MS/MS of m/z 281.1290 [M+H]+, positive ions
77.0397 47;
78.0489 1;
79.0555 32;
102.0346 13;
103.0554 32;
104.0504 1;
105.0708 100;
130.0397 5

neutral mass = 280.1212
candidate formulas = C12H19F3N2S (-1.4 ppm), C17H16N2O2 (+1.9 ppm), C12H16F4N2O (+6.6 ppm); 23 CHNOPSFCl formulas within 10 ppm
formula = C17H16N2O2
fragments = 105.0708 C8H9+, 79.0555 C6H7+, 77.0397 C6H5+
diagnostic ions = 77.0397 = phenyl
name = 2-(4-cyanophenoxy)-N-[(2-methylphenyl)methyl]acetamide
smiles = Cc1ccccc1CNC(=O)COc1ccc(C#N)cc1
instrument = Bruker timsTOF Pro 2
collision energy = 60 eV
ccs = 174.0
